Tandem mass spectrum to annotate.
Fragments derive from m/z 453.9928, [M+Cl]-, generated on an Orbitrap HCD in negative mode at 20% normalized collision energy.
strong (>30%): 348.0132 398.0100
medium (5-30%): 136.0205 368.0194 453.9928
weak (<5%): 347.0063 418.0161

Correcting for [M+Cl]-, the parent compound comes out at 453.9928 - 34.9694 = 419.0234 Da.
formula_candidates=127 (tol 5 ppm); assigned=C17H10F5NO4S; error=-4.0 ppm; rdbe=11
Working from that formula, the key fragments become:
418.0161 C17H9F5NO4S-, loss of hydrogen chloride (ClH)
398.0100 C17H8F4NO4S-, loss of ClFH2
368.0194 C16H9F3NO4S-, loss of CHClF2
136.0205 C7H3FNO-, loss of C10H7ClF4O3S
So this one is (Rac)-PT2399, C17H10F5NO4S, with SMILES N#Cc1cc(F)cc(Oc2ccc(S(=O)(=O)C(F)F)c3c2CC(F)(F)C3O)c1.
Chemical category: Ethers
